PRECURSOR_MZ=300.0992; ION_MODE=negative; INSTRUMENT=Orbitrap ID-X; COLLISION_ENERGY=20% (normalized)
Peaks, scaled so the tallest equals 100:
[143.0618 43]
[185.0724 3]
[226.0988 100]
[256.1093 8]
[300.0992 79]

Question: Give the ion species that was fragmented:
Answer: [M-H]-
Question: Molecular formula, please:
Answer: C15H15N3O4
Question: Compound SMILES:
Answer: O=C(NC1(C(=O)O)CCOC1)c1ccn(-c2ccccc2)n1
